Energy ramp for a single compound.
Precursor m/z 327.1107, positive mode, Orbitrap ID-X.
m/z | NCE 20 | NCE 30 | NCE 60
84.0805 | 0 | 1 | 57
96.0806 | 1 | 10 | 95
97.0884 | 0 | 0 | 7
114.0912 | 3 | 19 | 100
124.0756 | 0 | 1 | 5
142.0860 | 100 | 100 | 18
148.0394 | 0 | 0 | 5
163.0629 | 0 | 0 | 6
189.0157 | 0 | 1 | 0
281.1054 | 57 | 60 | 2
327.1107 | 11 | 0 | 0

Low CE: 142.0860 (C7H12NO2+) most intense. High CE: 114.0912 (C6H12NO+) most intense.
Which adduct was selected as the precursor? [M+H]+
So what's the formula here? C15H19ClN2O4
SMILES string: N1(CC(=O)Nc2ccc(OC)c(Cl)c2)CCCC1(C)C(=O)O
